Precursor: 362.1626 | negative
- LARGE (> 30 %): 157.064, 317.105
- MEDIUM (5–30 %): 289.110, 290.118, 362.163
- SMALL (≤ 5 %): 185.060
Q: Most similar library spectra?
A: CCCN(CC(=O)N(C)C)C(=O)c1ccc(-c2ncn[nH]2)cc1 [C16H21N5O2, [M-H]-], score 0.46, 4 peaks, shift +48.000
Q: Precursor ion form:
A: [M-H]-
Q: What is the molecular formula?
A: C20H21N5O2
Q: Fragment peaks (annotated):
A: 317.105 C18H13N4O2-, 289.110 C17H13N4O-
Q: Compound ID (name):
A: N-{4-[(dimethylcarbamoyl)methyl]phenyl}-4-(5-methyl-4H-1,2,4-triazol-3-yl)benzamide
Q: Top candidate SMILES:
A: Cc1nnc(-c2ccc(C(=O)Nc3ccc(CC(=O)N(C)C)cc3)cc2)[nH]1
Q: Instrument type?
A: Bruker timsTOF Pro 2
Q: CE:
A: 40 eV
Q: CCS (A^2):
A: 203.0
